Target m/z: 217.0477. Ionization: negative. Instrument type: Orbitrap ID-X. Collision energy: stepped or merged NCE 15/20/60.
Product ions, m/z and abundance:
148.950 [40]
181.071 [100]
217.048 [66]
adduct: [M+Cl]-
formula: C6H14O6
precursor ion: C6H14ClO6-
fragments: 181.071 C6H13O6-
smiles: C(O)C(O)C(O)C(O)C(O)CO
